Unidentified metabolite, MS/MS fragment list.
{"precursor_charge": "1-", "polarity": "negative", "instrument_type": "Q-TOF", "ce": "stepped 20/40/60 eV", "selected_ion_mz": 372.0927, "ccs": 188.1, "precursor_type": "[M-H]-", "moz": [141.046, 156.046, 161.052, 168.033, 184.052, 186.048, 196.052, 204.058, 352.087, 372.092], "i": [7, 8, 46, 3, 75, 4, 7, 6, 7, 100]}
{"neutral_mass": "373.0993", "precursor_ion": "C19H16ClFN3O2-", "fragments": "196.052 C11H6N3O-, 184.052 C10H6N3O-, 161.052 C9H6FN2-, 156.046 C10H6NO-, 141.046 C9H5N2-", "formula": "C19H17ClFN3O2", "rdbe": "12", "groups": "amide; alcohol; benzene ring; pyrazole; aryl fluoride; aryl chloride", "smiles": "O=C(NCC(CO)c1ccc(Cl)cc1)c1c[nH]nc1-c1ccccc1F"}
